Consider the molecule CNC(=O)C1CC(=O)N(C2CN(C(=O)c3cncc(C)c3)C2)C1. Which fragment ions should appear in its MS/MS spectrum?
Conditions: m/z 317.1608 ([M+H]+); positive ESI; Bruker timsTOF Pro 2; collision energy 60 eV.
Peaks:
77.039 6 C6H5+
92.050 84 C6H6N+
93.058 100 C6H7N+
94.065 46 C6H8N+
106.065 9 C7H8N+
119.061 11 C7H7N2+
120.045 8 C7H6NO+
121.076 25 C7H9N2+
122.060 26 C7H8NO+
126.055 7 C6H8NO2+
131.062 13 C8H7N2+
149.071 38 C8H9N2O+
Ion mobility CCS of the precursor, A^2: 180.3
